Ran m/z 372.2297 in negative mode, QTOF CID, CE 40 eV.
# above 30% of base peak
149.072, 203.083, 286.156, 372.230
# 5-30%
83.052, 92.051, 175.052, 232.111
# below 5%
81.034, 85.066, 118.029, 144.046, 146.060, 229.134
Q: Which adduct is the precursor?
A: [M-H]-
Q: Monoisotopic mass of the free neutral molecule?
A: 373.2365
Q: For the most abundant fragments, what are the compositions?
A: 286.156 C16H20N3O2-; 203.083 C11H11N2O2-; 149.072 C8H9N2O-
Q: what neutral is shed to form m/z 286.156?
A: C5H10O
Q: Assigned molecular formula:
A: C21H31N3O3
Q: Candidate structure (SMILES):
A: CNC(=O)c1cccc(NC(=O)C(C)N2CCC(OC3CCCC3)CC2)c1
Q: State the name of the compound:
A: 3-{2-[4-(cyclopentyloxy)piperidin-1-yl]propanamido}-N-methylbenzamide
